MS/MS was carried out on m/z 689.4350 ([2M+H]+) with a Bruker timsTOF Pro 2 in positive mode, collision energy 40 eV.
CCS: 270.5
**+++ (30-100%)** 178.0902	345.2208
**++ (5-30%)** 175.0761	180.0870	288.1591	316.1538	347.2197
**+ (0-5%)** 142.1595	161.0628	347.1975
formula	C17H32N2O3S
smiles	C1CCC(CNC(=O)NC2CCC(S(C)(=O)=O)CC2)C(CC)C1
name	3-[(2-ethylcyclohexyl)methyl]-1-[(1s,4s)-4-methanesulfonylcyclohexyl]urea
